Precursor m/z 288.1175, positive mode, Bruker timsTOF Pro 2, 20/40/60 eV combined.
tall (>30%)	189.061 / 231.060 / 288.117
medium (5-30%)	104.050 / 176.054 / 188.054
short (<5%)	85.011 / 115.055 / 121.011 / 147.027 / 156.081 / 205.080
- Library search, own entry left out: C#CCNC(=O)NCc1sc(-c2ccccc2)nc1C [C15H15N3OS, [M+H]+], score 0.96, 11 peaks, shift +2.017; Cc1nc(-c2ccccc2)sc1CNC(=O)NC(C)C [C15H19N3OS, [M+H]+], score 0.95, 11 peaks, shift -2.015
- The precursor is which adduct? [M+H]+
- Molecule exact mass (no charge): 287.1092
- Candidate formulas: C11H20ClF2NO3 (+0.9 ppm), C15H17N3OS (+3.4 ppm), C7H13F4N7O (-5.4 ppm), C12H15F2N3O3 (+7.2 ppm), C8H18FN3O7 (-9.2 ppm); 30 CHNOPSFCl formulas within 10 ppm
- What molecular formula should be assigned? C15H17N3OS
- Annotation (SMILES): Cc1nc(-c2ccccc2)sc1CNC(=O)NC1CC1
